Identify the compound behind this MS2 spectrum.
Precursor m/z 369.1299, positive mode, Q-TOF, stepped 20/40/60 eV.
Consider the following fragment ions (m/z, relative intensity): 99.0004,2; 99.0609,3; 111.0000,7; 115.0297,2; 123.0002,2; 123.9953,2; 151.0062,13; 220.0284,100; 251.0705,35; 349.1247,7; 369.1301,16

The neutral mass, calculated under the [M+H]+ assumption, is 369.1299 - 1.0073 = 368.1226 Da.
Accurate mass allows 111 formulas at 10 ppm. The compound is C17H19ClF2N4O (+2.9 ppm, 9 rings plus double bonds).
The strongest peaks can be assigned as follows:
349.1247 C17H19ClFN4O+, loss of hydrogen fluoride (FH)
251.0705 C11H12ClN4O+, loss of C6H8F2
220.0284 C10H7ClN3O+, loss of C7H13F2N
111.0000 C6H4Cl+, loss of C11H16F2N4O
99.0609 C6H8F+, loss of C11H12ClFN4O
Proposed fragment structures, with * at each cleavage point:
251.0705 *N(C)C(=O)c1nn(-c2cccc(Cl)c2)nc1C
220.0284 *C(=O)c1nn(-c2cccc(Cl)c2)nc1C
111.0000 *c1cccc(Cl)c1
Everything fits 2-(3-chlorophenyl)-N-(4,4-difluorocyclohexyl)-N,5-dimethyl-2H-1,2,3-triazole-4-carboxamide, C17H19ClF2N4O, SMILES Cc1nn(-c2cccc(Cl)c2)nc1C(=O)N(C)C1CCC(F)(F)CC1.
